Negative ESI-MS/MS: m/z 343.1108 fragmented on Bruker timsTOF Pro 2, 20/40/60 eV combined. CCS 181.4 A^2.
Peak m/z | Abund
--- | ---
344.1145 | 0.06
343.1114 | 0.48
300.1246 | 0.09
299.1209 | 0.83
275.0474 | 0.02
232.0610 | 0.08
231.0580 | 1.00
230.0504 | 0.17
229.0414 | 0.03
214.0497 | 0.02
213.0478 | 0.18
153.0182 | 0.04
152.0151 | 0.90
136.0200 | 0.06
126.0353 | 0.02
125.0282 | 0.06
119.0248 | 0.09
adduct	[M-H]-
formula	C18H17FN2O4
smiles	C(=O)(Nc1ccc(F)cc1OC1CCCC1)c1cncc(C(=O)O)c1
name	5-{[2-(cyclopentyloxy)-4-fluorophenyl]carbamoyl}pyridine-3-carboxylic acid
